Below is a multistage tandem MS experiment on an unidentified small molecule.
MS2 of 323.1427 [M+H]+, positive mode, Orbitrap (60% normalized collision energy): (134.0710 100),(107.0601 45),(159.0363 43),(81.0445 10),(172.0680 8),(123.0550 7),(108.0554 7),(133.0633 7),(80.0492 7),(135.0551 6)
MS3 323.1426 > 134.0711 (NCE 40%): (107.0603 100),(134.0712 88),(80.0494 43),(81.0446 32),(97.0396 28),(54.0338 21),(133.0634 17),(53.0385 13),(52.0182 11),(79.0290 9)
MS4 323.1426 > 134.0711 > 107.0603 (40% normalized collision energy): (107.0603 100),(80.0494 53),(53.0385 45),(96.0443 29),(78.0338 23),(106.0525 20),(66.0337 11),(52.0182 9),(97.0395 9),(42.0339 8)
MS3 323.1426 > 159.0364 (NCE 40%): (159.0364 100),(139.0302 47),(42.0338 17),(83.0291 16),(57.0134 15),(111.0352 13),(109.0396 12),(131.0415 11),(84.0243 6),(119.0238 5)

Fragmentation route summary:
C14H17F2N6O+ -(C7H9F2N3O)-> C7H8N3+ -(CHN)-> C6H7N2+
C14H17F2N6O+ -(C8H12N4)-> C6H5F2N2O+
{"formula": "C14H16F2N6O", "smiles": "C(=O)(c1cn(C)nc1C(F)F)N(C)C1CN(c2cnccn2)C1"}
